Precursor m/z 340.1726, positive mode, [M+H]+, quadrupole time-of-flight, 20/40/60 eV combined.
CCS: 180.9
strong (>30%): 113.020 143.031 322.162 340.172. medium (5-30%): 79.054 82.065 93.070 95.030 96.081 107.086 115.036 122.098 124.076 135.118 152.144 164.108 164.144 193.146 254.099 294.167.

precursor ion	C18H24F2NO3+
fragments	322.162 C18H22F2NO2+, 143.031 C7H5F2O+, 113.020 C6H3F2+
formula	C18H23F2NO3
smiles	O=C(COc1cc(F)cc(F)c1)N1CCC(O)C(C2CCCC2)C1
